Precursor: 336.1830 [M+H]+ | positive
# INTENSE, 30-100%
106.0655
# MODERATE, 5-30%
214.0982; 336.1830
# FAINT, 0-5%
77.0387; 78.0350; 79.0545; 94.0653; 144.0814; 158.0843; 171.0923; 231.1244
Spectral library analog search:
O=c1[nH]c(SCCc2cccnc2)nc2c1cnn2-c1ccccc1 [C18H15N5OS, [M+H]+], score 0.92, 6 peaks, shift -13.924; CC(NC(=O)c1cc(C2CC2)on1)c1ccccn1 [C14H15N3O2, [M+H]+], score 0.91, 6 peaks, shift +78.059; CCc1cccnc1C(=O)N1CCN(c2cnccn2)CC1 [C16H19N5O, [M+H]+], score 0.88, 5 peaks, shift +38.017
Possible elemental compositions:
C18H26ClN3O (-2.1 ppm), C19H21N5O (+3.3 ppm), C16H25N5OS (-6.7 ppm), C13H26ClN5O3 (+9.9 ppm); 25 CHNOPSFCl formulas within 10 ppm
Elemental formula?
C19H21N5O
For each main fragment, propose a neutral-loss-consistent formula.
214.0982 C12H12N3O+; 171.0923 C11H11N2+; 106.0655 C7H8N+; 77.0387 C6H5+
Predicted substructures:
urea, benzene ring, pyridine, pyrazole
Structure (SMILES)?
O=C(NCCc1ccncc1)NCCc1ccc(-n2cccn2)cc1
Instrument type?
Bruker timsTOF Pro 2
Energy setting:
20/40/60 eV combined
CCS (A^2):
170.2
